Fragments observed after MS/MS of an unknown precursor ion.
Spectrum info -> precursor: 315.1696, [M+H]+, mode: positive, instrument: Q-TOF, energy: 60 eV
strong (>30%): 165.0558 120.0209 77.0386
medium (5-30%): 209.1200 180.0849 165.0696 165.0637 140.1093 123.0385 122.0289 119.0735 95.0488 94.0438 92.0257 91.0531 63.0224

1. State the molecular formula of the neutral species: C18H22N2O3
2. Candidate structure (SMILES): COc1cc(CNCc2cccc(N(C)C)c2)cc2c1OCO2
3. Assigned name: 3-({[(7-methoxy-1,3-dioxaindan-5-yl)methyl]amino}methyl)-N,N-dimethylaniline
